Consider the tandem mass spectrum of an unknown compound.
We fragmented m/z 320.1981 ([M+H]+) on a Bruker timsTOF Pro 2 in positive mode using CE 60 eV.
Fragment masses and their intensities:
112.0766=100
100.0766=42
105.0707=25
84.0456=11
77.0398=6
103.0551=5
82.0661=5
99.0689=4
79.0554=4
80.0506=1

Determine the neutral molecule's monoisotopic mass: 319.1896. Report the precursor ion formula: C17H26N3O3+. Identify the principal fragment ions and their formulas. 112.0766 C6H10NO+; 105.0707 C8H9+; 103.0551 C8H7+; 100.0766 C5H10NO+; 99.0689 C5H9NO+; 84.0456 C4H6NO+; 82.0661 C5H8N+; 77.0398 C6H5+. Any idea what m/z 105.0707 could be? C8H9+. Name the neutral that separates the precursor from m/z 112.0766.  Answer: C11H16N2O2. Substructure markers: 100.0766 = methylene-morpholinium; 77.0398 = phenyl. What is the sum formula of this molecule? C17H25N3O3. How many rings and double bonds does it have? 7. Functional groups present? amide; tertiary amine; benzene ring; morpholine. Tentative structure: Cc1ccccc1CN(C)C(=O)CN1CCOC(C)C1C(N)=O.
